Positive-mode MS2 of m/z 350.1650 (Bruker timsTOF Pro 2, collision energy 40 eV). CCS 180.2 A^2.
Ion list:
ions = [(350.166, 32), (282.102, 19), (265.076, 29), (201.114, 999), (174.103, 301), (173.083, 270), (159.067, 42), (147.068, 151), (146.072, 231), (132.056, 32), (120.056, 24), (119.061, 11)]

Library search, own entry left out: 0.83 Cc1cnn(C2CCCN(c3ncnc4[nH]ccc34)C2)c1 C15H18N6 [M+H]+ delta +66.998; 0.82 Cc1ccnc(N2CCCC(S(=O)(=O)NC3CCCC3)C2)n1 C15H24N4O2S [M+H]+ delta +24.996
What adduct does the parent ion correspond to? [M+H]+
Theoretical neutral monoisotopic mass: 349.1572
Deduce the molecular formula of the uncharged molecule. C16H23N5O2S
What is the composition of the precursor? C16H24N5O2S+
Fragment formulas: 201.114 C11H13N4+; 174.103 C10H12N3+; 173.083 C9H9N4+; 159.067 C8H7N4+; 147.068 C7H7N4+; 146.072 C8H8N3+; 132.056 C7H6N3+
Inferred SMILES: O=S(=O)(NC1CCCC1)C1CCCN(c2nccn3cncc23)C1
